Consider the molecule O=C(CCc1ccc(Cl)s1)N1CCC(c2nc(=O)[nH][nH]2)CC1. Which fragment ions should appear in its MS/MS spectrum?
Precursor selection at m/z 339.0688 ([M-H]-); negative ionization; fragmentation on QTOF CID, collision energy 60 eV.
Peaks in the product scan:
80.981 | 2 = C4HS-; 107.061 | 3; 109.012 | 25 = C6H5S-; 109.078 | 4; 110.036 | 5 = C4H4N3O-;
150.067 | 3 = C7H8N3O-; 165.079 | 11 = C7H9N4O-; 167.094 | 100 = C7H11N4O-
